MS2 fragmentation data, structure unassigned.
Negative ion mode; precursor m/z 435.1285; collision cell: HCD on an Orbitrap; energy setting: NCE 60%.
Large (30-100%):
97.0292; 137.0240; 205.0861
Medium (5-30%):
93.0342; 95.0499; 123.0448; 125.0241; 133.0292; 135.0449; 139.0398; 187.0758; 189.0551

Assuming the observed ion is [M-H]-, M is 435.1285 + 1.0073 = 436.1358 Da.
5 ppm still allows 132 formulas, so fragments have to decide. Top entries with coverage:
C20H19F3N4O4 -0.1 ppm, 100%
C15H25N4O9P -0.3 ppm, 100%
C18H16N10O4 +0.4 ppm, 100%
C22H25FO6S +0.4 ppm, 100%
C21H24O10 -2.7 ppm, 100%
Equal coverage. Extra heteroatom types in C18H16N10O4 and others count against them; C21H24O10 stands (-2.7 ppm, RDBE 10).
Fragment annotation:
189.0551 C11H9O3-, loss of C10H14O7
187.0758 C12H11O2-, loss of C9H12O8
137.0240 C7H5O3-, loss of C14H18O7
135.0449 C8H7O2-, loss of C13H16O8
133.0292 C8H5O2-, loss of C13H18O8
123.0448 C7H7O2-, loss of C14H16O8
97.0292 C5H5O2-, loss of C16H18O8
95.0499 C6H7O-, loss of C15H16O9
93.0342 C6H5O-, loss of C15H18O9
For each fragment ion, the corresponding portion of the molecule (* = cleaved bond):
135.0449 *C(O)C(*)c1ccc(O)cc1
133.0292 *C(O)C(*)c1ccc(O)cc1
123.0448 *OC(*)c1ccc(O)cc1
95.0499 *c1ccc(O)cc1
These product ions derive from OCC1OC(Oc2cc(O)c3c(c2)OC(c2ccc(O)cc2)C(O)C3)C(O)C(O)C1O, molecular formula C21H24O10.
Anyone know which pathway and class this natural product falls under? Shikimates and Phenylpropanoids > Flavonoids
